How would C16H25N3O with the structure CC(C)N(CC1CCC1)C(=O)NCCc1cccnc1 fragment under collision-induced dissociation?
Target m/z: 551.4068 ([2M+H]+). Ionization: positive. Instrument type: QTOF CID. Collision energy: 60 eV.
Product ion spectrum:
86.0958: 0.041
92.0503: 0.027
93.0584: 0.024
106.0653: 0.502
123.0920: 0.039
128.1441: 0.575
149.0719: 1.000
166.0989: 0.039
171.1519: 0.052
234.1619: 0.112
276.2072: 0.149
Collision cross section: 239.4
